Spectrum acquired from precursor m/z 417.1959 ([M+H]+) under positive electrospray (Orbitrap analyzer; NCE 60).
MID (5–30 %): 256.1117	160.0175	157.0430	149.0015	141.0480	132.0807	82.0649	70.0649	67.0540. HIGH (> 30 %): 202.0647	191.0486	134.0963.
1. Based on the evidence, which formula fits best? C21H28N4O3S
2. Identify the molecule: 2-(1-{[1-(PROPAN-2-YL)-1H-IMIDAZOL-4-YL]SULFONYL}PIPERIDINE-4-CARBONYL)-1,2,3,4-TETRAHYDROISOQUINOLINE
3. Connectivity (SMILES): CC(C)n1cnc(S(=O)(=O)N2CCC(C(=O)N3CCc4ccccc4C3)CC2)c1
